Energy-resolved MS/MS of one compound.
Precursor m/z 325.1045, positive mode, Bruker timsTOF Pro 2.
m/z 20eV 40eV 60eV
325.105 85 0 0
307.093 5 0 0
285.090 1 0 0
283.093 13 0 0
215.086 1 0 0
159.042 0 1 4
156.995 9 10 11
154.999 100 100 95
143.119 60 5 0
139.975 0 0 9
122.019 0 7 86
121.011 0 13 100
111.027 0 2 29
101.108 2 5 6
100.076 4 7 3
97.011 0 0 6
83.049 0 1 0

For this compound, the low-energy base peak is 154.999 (C7H7S2+) and the high-energy base peak is 121.011 (C7H5S+).
Question: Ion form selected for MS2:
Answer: [M+H]+
Question: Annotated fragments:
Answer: 283.093 C13H19N2OS2+, 154.999 C7H7S2+, 143.119 C7H15N2O+, 122.019 C7H6S+, 121.011 C7H5S+, 111.027 C6H7S+
Question: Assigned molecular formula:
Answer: C15H20N2O2S2
Question: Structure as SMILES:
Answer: CC(=O)N1CCCN(C(=O)C2SCCc3sccc32)CC1
